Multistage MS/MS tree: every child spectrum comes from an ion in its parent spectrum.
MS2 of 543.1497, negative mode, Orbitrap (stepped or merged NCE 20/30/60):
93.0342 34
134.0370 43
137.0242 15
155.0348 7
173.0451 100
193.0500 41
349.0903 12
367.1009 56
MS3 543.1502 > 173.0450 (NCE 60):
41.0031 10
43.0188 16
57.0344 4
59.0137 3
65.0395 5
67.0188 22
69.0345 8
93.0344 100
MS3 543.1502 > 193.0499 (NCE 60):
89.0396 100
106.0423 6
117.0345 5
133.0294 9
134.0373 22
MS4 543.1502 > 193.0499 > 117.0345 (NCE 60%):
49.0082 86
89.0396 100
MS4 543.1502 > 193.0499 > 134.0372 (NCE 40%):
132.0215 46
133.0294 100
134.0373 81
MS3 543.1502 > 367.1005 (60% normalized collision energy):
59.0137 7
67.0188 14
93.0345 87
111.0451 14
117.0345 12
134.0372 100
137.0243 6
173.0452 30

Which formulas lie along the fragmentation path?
C27H27O12- -(C20H18O7)-> C7H9O5-
C27H27O12- -(C17H18O8)-> C10H9O4- -(C2H4O3)-> C8H5O-
C27H27O12- -(C17H18O8)-> C10H9O4- -(C2H3O2)-> C8H6O2-
{"adduct": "[M-H]-", "formula": "C27H28O12", "np_class": "Shikimates and Phenylpropanoids / Phenylpropanoids (C6-C3)", "smiles": "COc1cc(C=CC(=O)OC2CC(O)(C(=O)O)CC(O)C2OC(=O)C=Cc2ccc(O)c(OC)c2)ccc1O", "name": "4,5-Diferuloylquinic acid"}
